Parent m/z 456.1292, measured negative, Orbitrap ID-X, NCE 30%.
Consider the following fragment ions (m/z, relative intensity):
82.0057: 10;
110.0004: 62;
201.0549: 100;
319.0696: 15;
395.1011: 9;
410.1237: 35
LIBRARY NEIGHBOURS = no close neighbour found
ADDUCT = [M+HCOO]-
CANDIDATE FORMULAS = C22H21NO7 (-2.0 ppm), C12H25ClF3N5O3S (-2.1 ppm), C19H21N7S2 (+2.5 ppm), C17H24F3NO5S (-4.2 ppm); 85 CHNOPSFCl formulas within 5 ppm
FORMULA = C22H21NO7
FRAGMENTS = 410.1237 C22H20NO7-, 319.0696 C15H13NO7-, 201.0549 C12H9O3-, 110.0004 C5H2O3-, 82.0057 C4H2O2-
SMILES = COc1cc(NC(=O)c2cc(=O)c(OCc3ccccc3)co2)cc(OC)c1OC
